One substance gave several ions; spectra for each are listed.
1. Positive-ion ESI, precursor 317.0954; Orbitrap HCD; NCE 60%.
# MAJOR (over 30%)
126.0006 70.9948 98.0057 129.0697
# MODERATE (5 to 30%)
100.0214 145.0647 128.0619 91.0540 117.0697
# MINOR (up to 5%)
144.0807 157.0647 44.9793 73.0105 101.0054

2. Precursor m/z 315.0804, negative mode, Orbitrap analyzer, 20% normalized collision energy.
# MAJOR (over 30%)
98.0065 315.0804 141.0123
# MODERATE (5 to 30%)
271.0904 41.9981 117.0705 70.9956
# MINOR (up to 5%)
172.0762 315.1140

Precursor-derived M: 316.0881 from 317.0954 as [M+H]+, 316.0877 from 315.0804 as [M-H]-.
Molecular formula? C16H16N2O3S
Assign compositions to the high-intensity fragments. from the [M-H]- precursor, 271.0904 C15H15N2OS-; 141.0123 C5H5N2OS-; 117.0705 C9H9-; 98.0065 C4H4NS-; 41.9981 CNO-
Compound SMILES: C(=O)(c1scnc1C)N1CC(C(=O)O)C(c2ccccc2)C1
Identity: (3S,4R)-1-(4-methyl-1,3-thiazole-5-carbonyl)-4-phenylpyrrolidine-3-carboxylic acid
